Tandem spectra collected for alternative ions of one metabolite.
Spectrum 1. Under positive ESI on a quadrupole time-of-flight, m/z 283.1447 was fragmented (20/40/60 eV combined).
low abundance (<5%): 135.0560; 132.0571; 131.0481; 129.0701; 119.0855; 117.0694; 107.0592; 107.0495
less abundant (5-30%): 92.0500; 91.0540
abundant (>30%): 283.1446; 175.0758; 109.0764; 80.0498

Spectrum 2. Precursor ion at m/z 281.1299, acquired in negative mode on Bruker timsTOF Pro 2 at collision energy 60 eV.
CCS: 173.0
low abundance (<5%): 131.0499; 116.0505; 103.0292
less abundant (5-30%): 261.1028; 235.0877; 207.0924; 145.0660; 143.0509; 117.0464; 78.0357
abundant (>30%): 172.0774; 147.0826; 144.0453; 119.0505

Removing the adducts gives 282.1374 from 283.1447 as [M+H]+; 282.1372 from 281.1299 as [M-H]-.
Deduce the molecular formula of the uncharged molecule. C17H18N2O2
Which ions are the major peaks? from the [M-H]- precursor, 172.0774 C11H10NO-; 147.0826 C10H11O-; 145.0660 C10H9O-; 144.0453 C9H6NO-; 119.0505 C8H7O-
Putative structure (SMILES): O=C(NCc1ccncc1)c1ccc2c(c1O)CCCC2
